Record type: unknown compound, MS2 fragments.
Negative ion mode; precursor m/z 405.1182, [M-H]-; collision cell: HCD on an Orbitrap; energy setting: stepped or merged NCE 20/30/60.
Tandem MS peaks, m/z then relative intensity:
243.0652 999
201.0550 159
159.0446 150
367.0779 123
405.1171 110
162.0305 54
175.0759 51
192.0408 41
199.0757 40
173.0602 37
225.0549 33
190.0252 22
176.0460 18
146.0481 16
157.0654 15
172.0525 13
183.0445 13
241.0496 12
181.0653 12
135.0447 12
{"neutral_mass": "406.1264", "precursor_ion": "C20H21O9-", "fragments": "243.0652 C14H11O4-; 201.0550 C12H9O3-; 199.0757 C13H11O2-; 173.0602 C11H9O2-; 159.0446 C10H7O2-", "neutral_losses": "C6H10O5 (an anhydrohexose) to 243.0652", "formula": "C20H22O9", "rdbe": "10", "class": "Stilbenes / Stilbene glycosides", "np_class": "Shikimates and Phenylpropanoids; Stilbenoids", "groups": "phenol, alcohol, glycoside, benzene ring", "name": "Astringin", "smiles": "OCC1OC(Oc2cc(O)cc(C=Cc3ccc(O)c(O)c3)c2)C(O)C(O)C1O"}
